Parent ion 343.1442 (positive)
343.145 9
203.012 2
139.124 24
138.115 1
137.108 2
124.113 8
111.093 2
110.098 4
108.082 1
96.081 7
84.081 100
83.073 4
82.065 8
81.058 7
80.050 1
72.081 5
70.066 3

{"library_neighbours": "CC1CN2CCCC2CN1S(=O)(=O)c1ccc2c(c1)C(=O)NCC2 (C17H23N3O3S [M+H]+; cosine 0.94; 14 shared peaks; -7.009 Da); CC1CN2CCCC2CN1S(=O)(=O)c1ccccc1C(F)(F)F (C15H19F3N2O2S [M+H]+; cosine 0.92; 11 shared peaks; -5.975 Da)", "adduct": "[M+H]+", "candidate_formulas": "C14H19F5N2O2 (+0.7 ppm), C15H18N8S (-1.7 ppm), C14H22N4O4S (+2.2 ppm); 65 CHNOPSFCl formulas within 10 ppm", "formula": "C14H22N4O4S", "fragments": "139.124 C8H15N2+; 124.113 C8H14N+; 84.081 C5H10N+; 82.065 C5H8N+; 81.058 C5H7N+", "rdbe": "6", "groups": "tertiary amine, sulfonamide, piperazine, pyrrolidine, pyrimidine", "smiles": "CC1CN2CCCC2CN1S(=O)(=O)c1cn(C)c(=O)n(C)c1=O", "instrument": "Bruker timsTOF Pro 2", "collision_energy": "40 eV", "ccs": "174.8"}
